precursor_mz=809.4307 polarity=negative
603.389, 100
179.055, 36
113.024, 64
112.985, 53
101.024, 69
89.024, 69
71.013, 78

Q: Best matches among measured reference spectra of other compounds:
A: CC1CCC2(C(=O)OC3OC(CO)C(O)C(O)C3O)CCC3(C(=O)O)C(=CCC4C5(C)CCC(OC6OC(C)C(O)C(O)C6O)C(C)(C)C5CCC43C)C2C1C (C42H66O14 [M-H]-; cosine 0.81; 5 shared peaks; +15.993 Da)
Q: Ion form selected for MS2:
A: [M-H]-
Q: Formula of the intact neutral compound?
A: C42H66O15
Q: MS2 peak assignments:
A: 603.389 C35H55O8-; 89.024 C3H5O3-; 71.013 C3H3O2-
Q: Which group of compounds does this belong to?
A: Terpene glycosides
Q: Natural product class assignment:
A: Terpenoids; Triterpenoids; Ursane and Taraxastane triterpenoids
Q: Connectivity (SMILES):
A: CC1CCC2(C(=O)OC3OC(CO)C(O)C(O)C3O)CCC3(C(=O)O)C(=CCC4C5(C)CCC(OC6OC(CO)C(O)C(O)C6O)C(C)(C)C5CCC43C)C2C1C
Q: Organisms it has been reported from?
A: Tetraena coccinea, Tetraena gaetula, among others
Q: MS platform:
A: Orbitrap ID-X
Q: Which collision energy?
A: NCE 20/30/60 merged
